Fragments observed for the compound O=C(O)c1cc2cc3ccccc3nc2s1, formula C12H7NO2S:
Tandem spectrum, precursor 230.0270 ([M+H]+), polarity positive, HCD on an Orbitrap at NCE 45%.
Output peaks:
+++ [>30%]: 186.037 [C11H8NS+] 230.027 [C12H8NO2S+] | ++ [5-30%]: 115.054 142.065 202.032 [C11H8NOS+] | + [<5%]: 184.022 [C11H6NS+] 185.030 [C11H7NS+] 212.017 [C12H6NOS+]
